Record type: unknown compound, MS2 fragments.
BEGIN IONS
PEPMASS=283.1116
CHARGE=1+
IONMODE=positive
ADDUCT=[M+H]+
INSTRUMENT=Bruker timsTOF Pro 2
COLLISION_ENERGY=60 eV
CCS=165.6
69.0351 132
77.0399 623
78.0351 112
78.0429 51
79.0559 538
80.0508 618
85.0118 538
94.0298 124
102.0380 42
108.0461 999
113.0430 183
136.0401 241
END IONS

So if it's [M+H]+, the molecule itself is 283.1116 - 1.0073 = 282.1043 Da.
The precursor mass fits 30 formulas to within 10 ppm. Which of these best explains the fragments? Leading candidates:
C13H18N2O3S +1.8 ppm, 100%
C8H13F3N6O2 -3.1 ppm, 93%
C9H17F2N4O2P -4.9 ppm, 93%
C7H19N6O2PS +5.5 ppm, 94%
We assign C13H18N2O3S, which fits the MS/MS peaks best (+1.8 ppm; RDBE = 6).
Major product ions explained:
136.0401 C7H6NO2+, loss of C6H13NOS
113.0430 C6H9S+, loss of C7H10N2O3
102.0380 C4H8NS+, loss of C9H11NO3
94.0298 C5H4NO+, loss of C8H15NO2S
85.0118 C4H5S+, loss of C9H14N2O3
80.0508 C5H6N+, loss of C8H13NO3S
78.0351 C5H4N+, loss of C8H15NO3S
69.0351 C4H5O+, loss of C9H14N2O2S
Fragment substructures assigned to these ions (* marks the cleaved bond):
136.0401 *C(=O)c1ncoc1C1CC1
113.0430 *CC1(*)CCSCC1
85.0118 *CCSCC*
Confirmed: O=C(NC1(CO)CCSCC1)c1ncoc1C1CC1 (C13H18N2O3S).
